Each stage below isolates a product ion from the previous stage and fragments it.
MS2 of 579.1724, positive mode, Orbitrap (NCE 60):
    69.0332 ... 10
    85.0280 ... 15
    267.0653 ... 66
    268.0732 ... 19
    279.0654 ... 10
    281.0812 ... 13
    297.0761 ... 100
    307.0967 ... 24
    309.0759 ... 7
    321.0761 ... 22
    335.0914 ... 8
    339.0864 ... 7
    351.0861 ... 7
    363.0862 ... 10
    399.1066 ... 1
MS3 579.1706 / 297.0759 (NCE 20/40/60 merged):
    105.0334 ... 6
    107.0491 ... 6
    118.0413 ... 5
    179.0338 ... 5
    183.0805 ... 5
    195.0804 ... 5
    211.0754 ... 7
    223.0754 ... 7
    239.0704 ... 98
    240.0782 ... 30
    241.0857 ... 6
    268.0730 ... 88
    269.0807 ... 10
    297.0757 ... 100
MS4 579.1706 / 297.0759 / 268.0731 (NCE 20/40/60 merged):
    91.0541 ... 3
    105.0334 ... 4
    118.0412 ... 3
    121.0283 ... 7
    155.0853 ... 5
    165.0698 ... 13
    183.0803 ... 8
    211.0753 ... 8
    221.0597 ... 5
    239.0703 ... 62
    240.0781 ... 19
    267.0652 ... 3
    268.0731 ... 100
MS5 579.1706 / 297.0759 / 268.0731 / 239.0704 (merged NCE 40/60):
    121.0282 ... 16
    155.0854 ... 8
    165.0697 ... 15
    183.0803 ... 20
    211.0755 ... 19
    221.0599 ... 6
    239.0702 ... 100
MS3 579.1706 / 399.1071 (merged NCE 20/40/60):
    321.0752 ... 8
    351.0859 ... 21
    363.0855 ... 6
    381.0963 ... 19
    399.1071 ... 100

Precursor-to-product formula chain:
C27H31O14+, minus C10H18O9 gives C17H13O5+, minus CHO gives C16H12O4+, minus CHO gives C15H11O3+
C27H31O14+, minus C6H12O6 gives C21H19O8+
Q: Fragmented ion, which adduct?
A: [M+H]+
Q: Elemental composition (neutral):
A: C27H30O14
Q: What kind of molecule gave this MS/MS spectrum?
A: Phenylpropanoids and polyketides / Isoflavonoids
Q: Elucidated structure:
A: O=c1c(-c2ccc(OC3OC(CO)C(O)C(O)C3O)cc2)coc2c(C3OC(CO)C(O)C(O)C3O)c(O)ccc12
